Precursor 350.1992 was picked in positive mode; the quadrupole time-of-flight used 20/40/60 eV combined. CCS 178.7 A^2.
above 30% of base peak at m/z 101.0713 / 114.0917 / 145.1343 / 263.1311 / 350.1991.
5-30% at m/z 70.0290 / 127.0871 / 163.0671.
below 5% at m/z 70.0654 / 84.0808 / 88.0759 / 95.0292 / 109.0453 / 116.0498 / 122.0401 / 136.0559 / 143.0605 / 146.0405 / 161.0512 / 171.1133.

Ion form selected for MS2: [M+H]+
Anyone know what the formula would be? C17H24FN5O2
Elucidated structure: CN(CCN1CCOCC1)C(=O)NCCNc1cccc(F)c1C#N
Proper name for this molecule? 1-{2-[(2-cyano-3-fluorophenyl)amino]ethyl}-3-methyl-3-[2-(morpholin-4-yl)ethyl]urea
